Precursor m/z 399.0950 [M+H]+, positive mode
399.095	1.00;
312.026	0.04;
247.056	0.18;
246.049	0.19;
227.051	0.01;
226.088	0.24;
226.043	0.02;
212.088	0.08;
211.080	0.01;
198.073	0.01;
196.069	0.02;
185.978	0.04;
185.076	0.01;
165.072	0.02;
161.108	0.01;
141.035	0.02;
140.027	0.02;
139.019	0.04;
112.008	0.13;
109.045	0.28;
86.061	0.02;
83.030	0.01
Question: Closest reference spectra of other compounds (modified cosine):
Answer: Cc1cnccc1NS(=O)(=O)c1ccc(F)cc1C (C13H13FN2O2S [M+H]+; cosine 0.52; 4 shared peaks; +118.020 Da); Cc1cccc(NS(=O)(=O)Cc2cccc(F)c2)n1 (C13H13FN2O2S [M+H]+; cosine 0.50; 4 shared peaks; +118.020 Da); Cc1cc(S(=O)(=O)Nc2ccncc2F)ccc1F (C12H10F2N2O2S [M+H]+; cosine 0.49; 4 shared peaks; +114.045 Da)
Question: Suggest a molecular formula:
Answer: C18H20ClFN2O3S
Question: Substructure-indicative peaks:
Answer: 109.045 = fluorobenzyl
Question: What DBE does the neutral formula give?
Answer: 9
Question: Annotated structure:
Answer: O=S(=O)(Cc1cccc(F)c1)Nc1ccc(Cl)c(CN2CCOCC2)c1
Question: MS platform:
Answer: Bruker timsTOF Pro 2
Question: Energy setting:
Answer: 20/40/60 eV combined
Question: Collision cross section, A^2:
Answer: 182.1
